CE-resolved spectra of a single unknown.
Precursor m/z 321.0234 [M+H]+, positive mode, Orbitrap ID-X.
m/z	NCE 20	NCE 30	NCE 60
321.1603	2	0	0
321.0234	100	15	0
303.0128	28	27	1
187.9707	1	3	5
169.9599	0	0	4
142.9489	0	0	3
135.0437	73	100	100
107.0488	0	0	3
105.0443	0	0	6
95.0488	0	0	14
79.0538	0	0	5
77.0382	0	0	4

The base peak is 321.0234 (C14H14BrN2O2+) when the collision energy is low and 135.0437 (C8H7O2+) when it is high.
Annotated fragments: 303.0128 C14H12BrN2O+, 135.0437 C8H7O2+, 95.0488 C6H7O+
Formula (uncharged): C14H13BrN2O2
Compound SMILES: c1cccc(OC)c1C(=O)Nc1ccc(Br)c(C)n1
